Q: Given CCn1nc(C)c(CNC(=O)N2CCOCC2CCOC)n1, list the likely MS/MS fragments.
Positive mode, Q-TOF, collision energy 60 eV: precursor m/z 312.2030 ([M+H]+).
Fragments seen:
70.0662	0.02 "C4H8N+"
84.0452	0.04 "C4H6NO+"
86.0608	1.00 "C4H8NO+"
96.0563	0.97 "C4H6N3+"
112.0398	0.03 "C5H6NO2+"
114.0555	0.61 "C5H8NO2+"
114.0921	0.19 "C6H12NO+"
124.0877	0.68 "C6H10N3+"
CCS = 171.2
